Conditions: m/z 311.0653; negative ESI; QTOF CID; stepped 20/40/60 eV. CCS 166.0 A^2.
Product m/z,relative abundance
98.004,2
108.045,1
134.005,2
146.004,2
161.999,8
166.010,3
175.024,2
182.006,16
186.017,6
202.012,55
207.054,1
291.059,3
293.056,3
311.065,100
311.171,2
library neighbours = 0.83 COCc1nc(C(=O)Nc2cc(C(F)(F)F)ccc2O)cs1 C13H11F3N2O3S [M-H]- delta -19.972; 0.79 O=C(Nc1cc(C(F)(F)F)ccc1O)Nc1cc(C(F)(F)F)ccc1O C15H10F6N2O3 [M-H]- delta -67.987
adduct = [M-H]-
candidate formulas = C14H11F3N2O3 (+1.3 ppm), C20H12N2S (+1.5 ppm), C11H18ClF5S (-3.9 ppm), C7H14F2N8S2 (-8.1 ppm), C8H16ClF3N2O5 (+8.3 ppm); 74 CHNOPSFCl formulas within 10 ppm
formula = C14H11F3N2O3
rdbe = 9
smiles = Cn1ccc(C(=O)Nc2cc(C(F)(F)F)ccc2O)cc1=O
